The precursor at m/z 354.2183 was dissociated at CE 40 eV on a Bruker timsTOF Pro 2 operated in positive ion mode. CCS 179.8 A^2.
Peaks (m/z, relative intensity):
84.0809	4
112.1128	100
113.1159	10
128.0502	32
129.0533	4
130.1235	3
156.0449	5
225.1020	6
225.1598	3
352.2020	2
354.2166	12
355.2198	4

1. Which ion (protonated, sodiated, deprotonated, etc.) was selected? [M+H]+
2. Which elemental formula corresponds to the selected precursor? C21H28N3O2+
3. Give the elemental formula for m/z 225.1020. C14H13N2O+
4. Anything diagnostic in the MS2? 84.0809 = tetrahydropyridinium (piperidine type)
5. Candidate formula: C21H27N3O2
6. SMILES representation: C1CCCCN1CCOC1CCN(C(=O)c2nccc3ccccc23)C1
